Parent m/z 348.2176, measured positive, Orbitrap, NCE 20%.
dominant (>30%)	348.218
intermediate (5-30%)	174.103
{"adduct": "[M+H]+", "candidate_formulas": "C13H29N7O2S (-0.1 ppm), C21H25N5 (-1.9 ppm), C10H27F2N7O4 (+3.1 ppm); 10 CHNOPSFCl formulas within 5 ppm", "formula": "C21H25N5", "precursor_ion": "C21H26N5+", "smiles": "CC(C)(C)c1nc2ccccc2n1C1CN(c2ccnc(C3CC3)n2)C1"}
